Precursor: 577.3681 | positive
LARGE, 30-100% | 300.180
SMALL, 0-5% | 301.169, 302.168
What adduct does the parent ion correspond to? [2M+Na]+. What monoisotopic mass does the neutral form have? 277.1903. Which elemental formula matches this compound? C14H23N5O. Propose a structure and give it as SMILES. CC(=O)N(CC1CCCN1Cc1cnnn1C)C1CC1. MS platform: Bruker timsTOF Pro 2. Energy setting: 20/40/60 eV combined. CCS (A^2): 237.0.
